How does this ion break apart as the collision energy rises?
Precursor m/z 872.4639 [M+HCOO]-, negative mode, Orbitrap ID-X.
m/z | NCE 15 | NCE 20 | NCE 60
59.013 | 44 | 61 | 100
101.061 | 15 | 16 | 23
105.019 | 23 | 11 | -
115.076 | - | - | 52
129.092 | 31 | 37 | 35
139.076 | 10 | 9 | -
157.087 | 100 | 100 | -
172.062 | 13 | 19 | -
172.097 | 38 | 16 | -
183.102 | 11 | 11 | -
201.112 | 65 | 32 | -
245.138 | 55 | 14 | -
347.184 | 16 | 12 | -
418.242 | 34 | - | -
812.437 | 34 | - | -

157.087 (C8H13O3-) dominates at low energy and 59.013 (C2H3O2-) at high energy.
formula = C42H69NO15
smiles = C1(C)CC(CC=O)C(OC2OC(C)C(OC3CC(C)(O)C(OC(=O)CC(C)C)C(C)O3)C(N(C)C)C2O)C(OC)C(OC(C)=O)CC(=O)OC(C)CC=CC=CC1O
name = josamycin
